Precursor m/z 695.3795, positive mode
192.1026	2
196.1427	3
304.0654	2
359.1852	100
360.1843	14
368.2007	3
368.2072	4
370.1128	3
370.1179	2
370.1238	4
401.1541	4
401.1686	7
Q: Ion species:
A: [2M+Na]+
Q: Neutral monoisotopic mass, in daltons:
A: 336.1950
Q: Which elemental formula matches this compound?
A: C20H24N4O
Q: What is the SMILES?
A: Cc1ccccc1C1CC1C(=O)NC1CCN(c2ncccn2)CC1
Q: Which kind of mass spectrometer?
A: Bruker timsTOF Pro 2
Q: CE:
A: stepped 20/40/60 eV
Q: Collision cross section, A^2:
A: 270.0
